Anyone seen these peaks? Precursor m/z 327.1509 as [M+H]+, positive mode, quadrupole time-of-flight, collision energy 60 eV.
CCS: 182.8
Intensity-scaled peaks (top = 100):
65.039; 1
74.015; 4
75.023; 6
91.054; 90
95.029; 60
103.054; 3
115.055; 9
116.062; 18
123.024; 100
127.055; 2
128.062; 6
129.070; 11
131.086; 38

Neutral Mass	326.1431
Precursor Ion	C19H20FN2O2+
Fragments	123.024 C7H4FO+; 95.029 C6H4F+; 91.054 C7H7+
Diagnostic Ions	91.054 = benzyl/tropylium
Formula	C19H19FN2O2
Rdbe	11
Groups	amide; benzene ring; aryl fluoride
Smiles	CC1(NC(=O)CNC(=O)c2cccc(F)c2)Cc2ccccc2C1
Name	2-[(3-fluorophenyl)formamido]-N-(2-methyl-2,3-dihydro-1H-inden-2-yl)acetamide
